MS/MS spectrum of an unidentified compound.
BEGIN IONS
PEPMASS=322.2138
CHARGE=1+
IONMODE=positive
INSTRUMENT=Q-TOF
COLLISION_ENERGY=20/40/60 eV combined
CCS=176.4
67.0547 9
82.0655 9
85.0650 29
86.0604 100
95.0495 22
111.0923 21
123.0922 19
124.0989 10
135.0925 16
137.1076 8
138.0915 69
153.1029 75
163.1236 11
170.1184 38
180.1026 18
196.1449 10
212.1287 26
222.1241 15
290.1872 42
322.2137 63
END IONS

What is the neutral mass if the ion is [M+H]+? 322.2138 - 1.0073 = 321.2065 Da.
Against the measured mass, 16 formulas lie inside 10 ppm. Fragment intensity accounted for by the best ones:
C10H27N9OS +1.9 ppm, 95%
C17H27N3O3 +4.0 ppm, 100%
C11H28N7O2P +7.2 ppm, 89%
C10H24FN9O2 +8.8 ppm, 92%
Record: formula C17H27N3O3; mass accuracy +4.0 ppm; RDBE 6; chosen by fragment support.
Observed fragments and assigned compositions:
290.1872 C16H24N3O2+, loss of methanol (CH4O)
212.1287 C11H18NO3+, loss of C6H10N2
170.1184 C9H16NO2+, loss of C8H12N2O
153.1029 C8H13N2O+, loss of C9H15NO2
138.0915 C8H12NO+, loss of C9H16N2O2
86.0604 C4H8NO+, loss of C13H20N2O2
85.0650 C5H9O+, loss of C12H19N3O2
Substructure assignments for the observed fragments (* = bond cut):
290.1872 *C1(CC(=O)N2CCOCC2c2c(C)nn(C)c2C)CCC1
212.1287 *C1COCCN1C(=O)CC1(OC)CCC1
170.1184 *CCN(*)C(=O)CC1(OC)CCC1
153.1029 *OCC(*)c1c(C)nn(C)c1C
Annotation: COC1(CC(=O)N2CCOCC2c2c(C)nn(C)c2C)CCC1, C17H27N3O3
